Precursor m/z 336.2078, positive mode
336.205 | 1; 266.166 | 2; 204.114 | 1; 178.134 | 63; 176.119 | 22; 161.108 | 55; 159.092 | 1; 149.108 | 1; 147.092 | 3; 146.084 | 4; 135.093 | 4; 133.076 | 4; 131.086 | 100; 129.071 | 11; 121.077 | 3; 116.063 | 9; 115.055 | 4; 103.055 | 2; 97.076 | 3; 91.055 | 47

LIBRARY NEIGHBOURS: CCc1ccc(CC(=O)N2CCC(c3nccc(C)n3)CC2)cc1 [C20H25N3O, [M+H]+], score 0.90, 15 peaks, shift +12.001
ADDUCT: [M+H]+
CANDIDATE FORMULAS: C21H25N3O (+2.3 ppm), C19H30NO2P (-2.7 ppm), C20H30ClNO (-3.2 ppm); 19 CHNOPSFCl formulas within 10 ppm
FORMULA: C21H25N3O
DIAGNOSTIC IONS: 91.055 = benzyl/tropylium
SMILES: n1ccc(C)nc1C1CCN(C(=O)C(CC=C)c2ccccc2)CC1
NAME: 1-[4-(4-methylpyrimidin-2-yl)piperidin-1-yl]-2-phenylpent-4-en-1-one
INSTRUMENT: Bruker timsTOF Pro 2
COLLISION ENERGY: 40 eV
CCS: 181.9
